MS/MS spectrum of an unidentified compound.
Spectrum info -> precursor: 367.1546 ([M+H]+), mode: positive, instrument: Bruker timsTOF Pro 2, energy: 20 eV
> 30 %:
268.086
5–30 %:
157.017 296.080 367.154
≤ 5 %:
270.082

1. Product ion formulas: 296.080 C13H15ClN3O3+, 268.086 C12H15ClN3O2+, 157.017 C6H6ClN2O+
2. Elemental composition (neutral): C17H23ClN4O3
3. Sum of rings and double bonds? 8
4. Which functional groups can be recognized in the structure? amide, pyrrolidine, pyrazole, aryl chloride
5. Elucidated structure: Cc1c(Cl)c(C(=O)N2C(C(=O)N3CCCC3)CC3OCCC32)nn1C
